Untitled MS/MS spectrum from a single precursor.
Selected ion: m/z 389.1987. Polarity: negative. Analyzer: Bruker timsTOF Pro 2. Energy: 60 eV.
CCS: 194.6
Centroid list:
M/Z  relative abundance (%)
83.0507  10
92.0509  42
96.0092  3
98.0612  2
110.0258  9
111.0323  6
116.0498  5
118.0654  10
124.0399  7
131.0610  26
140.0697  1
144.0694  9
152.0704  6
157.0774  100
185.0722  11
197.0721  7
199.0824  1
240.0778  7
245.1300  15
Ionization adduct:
[M-H]-
Neutral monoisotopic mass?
390.2056
Can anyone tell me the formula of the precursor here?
C23H25N4O2-
Identify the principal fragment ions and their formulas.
157.0774 C10H9N2-, 131.0610 C8H7N2-, 92.0509 C6H6N-
State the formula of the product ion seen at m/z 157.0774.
C10H9N2-
Neutral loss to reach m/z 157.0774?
C13H16N2O2
Determine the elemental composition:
C23H26N4O2
In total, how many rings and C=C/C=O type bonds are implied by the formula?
13
Please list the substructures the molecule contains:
amide; lactam; benzene ring; imidazole
Any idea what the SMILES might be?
Cc1cccc2[nH]c(CCC(=O)N(C)C3CCCN(c4ccccc4)C3=O)nc12
